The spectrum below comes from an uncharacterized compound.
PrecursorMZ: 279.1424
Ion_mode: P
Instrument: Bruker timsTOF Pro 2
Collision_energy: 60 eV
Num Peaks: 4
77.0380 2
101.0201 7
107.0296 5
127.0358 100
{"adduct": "[M+H]+", "precursor_ion": "C14H17F2N4+", "formula": "C14H16F2N4", "groups": "tertiary amine, benzene ring, piperidine, aryl fluoride", "smiles": "Fc1cccc(F)c1CN1CCCCC1c1nc[nH]n1", "name": "1-[(2,6-difluorophenyl)methyl]-2-(1H-1,2,4-triazol-3-yl)piperidine"}
